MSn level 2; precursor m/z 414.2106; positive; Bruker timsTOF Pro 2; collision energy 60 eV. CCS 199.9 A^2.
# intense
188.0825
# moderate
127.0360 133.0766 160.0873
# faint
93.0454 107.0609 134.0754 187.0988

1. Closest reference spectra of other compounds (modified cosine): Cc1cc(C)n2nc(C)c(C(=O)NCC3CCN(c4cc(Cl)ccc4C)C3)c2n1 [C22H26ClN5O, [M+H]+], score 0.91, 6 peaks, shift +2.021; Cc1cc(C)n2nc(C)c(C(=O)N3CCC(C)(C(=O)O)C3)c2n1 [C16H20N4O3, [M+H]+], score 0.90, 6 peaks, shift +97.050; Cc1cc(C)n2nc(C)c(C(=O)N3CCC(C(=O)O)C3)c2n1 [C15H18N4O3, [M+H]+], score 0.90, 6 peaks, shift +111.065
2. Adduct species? [M+H]+
3. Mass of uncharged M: 413.2027
4. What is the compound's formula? C22H25F2N5O
5. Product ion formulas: 188.0825 C10H10N3O+; 160.0873 C9H10N3+; 127.0360 C7H5F2+
6. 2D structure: Cc1cc(C)n2nc(C)c(C(=O)NC3CCN(Cc4ccc(F)c(F)c4)CC3)c2n1
